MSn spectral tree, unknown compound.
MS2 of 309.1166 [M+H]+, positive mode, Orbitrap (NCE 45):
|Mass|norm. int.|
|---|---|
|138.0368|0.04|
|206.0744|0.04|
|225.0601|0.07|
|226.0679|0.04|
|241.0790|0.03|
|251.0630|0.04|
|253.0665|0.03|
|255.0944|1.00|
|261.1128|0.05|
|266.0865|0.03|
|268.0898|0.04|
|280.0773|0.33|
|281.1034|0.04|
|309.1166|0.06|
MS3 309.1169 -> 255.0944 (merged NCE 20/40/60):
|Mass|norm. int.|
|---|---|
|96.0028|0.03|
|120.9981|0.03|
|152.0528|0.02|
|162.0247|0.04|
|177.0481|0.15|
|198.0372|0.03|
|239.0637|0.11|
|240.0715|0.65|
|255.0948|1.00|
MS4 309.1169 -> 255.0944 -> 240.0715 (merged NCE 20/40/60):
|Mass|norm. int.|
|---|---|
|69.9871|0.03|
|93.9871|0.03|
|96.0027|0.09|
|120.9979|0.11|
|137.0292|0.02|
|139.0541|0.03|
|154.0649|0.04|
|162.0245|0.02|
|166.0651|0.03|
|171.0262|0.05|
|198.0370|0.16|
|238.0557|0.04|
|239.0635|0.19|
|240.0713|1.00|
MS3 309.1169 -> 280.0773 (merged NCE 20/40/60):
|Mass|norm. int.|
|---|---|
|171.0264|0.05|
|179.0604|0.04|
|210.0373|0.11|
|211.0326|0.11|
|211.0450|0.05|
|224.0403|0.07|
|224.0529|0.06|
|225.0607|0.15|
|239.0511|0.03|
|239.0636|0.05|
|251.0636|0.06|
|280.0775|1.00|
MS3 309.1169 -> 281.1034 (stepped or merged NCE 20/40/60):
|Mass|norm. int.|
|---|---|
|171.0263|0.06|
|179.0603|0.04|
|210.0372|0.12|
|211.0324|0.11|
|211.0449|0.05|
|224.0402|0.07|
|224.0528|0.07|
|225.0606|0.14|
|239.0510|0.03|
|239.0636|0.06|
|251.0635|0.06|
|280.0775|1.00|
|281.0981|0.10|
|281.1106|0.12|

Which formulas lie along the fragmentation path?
C17H17N4S+ -(C2H2N2)-> C15H15N2S+ -(CH3)-> C14H12N2S+
C17H17N4S+ -(C2H5)-> C15H12N4S+
Q: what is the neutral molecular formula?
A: C17H16N4S
Q: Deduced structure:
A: CCc1cc2c(s1)-n1c(C)nnc1CN=C2c1ccccc1
Q: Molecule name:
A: Deschloroetizolam
